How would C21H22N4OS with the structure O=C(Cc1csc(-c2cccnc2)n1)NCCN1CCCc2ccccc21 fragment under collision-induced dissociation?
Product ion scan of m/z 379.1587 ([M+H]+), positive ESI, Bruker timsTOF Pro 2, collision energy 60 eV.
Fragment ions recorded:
Big peaks (over 30%)	175.033 [C9H7N2S+], 202.044 [C10H8N3S+]
Mid-size peaks (5 to 30%)	70.995, 105.046, 132.082 [C9H10N+], 177.031, 203.028 [C10H7N2OS+], 246.070 [C12H12N3OS+]
Ion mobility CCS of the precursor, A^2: 194.2
